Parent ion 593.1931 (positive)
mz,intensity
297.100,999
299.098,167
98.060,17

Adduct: [2M+H]+
Neutral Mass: 296.0928
Formula: C14H17ClN2O3
Rdbe: 7
Smiles: CCOc1ccc(NC(=O)C2CCCC(=O)N2)cc1Cl
Name: (2R)-N-(3-chloro-4-ethoxyphenyl)-6-oxopiperidine-2-carboxamide
Instrument: Bruker timsTOF Pro 2
Collision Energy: 20 eV
Ccs: 231.7
